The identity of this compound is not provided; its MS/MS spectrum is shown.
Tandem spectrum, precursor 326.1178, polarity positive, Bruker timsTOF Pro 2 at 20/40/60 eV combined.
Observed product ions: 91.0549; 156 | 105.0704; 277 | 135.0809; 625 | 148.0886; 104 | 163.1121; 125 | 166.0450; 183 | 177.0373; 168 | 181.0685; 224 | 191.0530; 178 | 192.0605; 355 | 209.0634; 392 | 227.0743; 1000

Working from [M+H]+: M = 326.1178 - 1.0073 = 325.1105 Da.
Candidate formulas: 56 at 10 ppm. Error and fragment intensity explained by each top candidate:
C12H13F2N7O2 +2.0 ppm, 100%
C14H19N3O4S +2.8 ppm, 100%
C11H17F2N3O6 +6.1 ppm, 100%
Tied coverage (C14H19N3O4S / C12H13F2N7O2). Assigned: C14H19N3O4S | +2.8 ppm | RDBE 7
Main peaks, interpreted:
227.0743 C11H15O3S+, loss of C3H5N3O
209.0634 C11H13O2S+, loss of C3H7N3O2
181.0685 C10H13OS+, loss of C4H7N3O3
177.0373 C10H9OS+, loss of C4H11N3O3
163.1121 C11H15O+, loss of C3H5N3O3S
105.0704 C8H9+, loss of C6H11N3O4S
91.0549 C7H7+, loss of C7H13N3O4S; benzyl/tropylium
Structural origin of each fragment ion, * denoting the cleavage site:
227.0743 *S(=O)(=O)c1cc(C)c(OC)cc1C(C)C
163.1121 *c1cc(C)c(OC)cc1C(C)C
The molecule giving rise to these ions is c1(S(=O)(=O)Nc2nnc(C)o2)cc(C)c(OC)cc1C(C)C (C14H19N3O4S).
